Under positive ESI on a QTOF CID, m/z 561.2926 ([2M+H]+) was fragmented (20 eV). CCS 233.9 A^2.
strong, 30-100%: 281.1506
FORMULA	C14H20N2O4
